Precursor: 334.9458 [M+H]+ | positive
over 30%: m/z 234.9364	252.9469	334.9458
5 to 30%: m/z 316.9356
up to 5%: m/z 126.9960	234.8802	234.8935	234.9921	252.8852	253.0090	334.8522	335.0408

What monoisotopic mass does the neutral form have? 333.9385
What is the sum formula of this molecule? C8H7IN4OS
Annotated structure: n1c(C(=O)Nc2nccs2)c(I)cn1C
Which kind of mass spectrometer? Orbitrap ID-X
CE: 20% (normalized)
